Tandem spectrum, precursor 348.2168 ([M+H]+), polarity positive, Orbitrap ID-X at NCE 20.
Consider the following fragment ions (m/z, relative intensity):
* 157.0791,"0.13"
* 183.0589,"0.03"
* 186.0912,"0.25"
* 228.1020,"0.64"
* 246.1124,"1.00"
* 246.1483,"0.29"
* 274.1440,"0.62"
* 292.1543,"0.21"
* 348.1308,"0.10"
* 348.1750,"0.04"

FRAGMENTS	274.1440 C16H20NO3+; 246.1124 C14H16NO3+; 228.1020 C14H14NO2+
FORMULA	C20H29NO4
GROUPS	ester, carbamate, benzene ring, piperidine
SMILES	C(c1ccccc1)C1(C(=O)OCC)CCCN(C(=O)OC(C)(C)C)C1
